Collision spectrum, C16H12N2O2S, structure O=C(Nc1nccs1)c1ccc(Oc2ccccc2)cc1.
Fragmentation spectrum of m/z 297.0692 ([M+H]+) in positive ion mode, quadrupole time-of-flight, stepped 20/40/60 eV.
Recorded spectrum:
77.039 <0.03> C6H5+, 115.055 <0.31>, 141.070 <0.35> C11H9+, 168.058 <0.02> C12H8O+, 169.065 <0.03> C12H9O+, 197.060 <1.00> C13H9O2+, 297.069 <0.05> C16H13N2O2S+
